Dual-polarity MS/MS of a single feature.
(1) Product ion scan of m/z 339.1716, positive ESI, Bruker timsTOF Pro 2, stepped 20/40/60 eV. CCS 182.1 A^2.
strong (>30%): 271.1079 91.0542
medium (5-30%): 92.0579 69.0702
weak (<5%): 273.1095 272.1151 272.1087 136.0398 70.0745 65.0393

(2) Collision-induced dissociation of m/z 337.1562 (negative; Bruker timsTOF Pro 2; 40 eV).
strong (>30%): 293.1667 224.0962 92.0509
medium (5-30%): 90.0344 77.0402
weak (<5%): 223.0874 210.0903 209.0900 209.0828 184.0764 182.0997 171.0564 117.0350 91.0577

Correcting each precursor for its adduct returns 338.1643 from 339.1716 as [M+H]+; 338.1635 from 337.1562 as [M-H]-.
formula	C20H22N2O3
fragments	from the [M-H]- precursor, 293.1667 C19H21N2O-; 224.0962 C14H12N2O-; 92.0509 C6H6N-; 90.0344 C6H4N-; 77.0402 C6H5-
smiles	Cc1nc(C(=O)N(Cc2ccccc2)C(C)C2CC2)ccc1C(=O)O
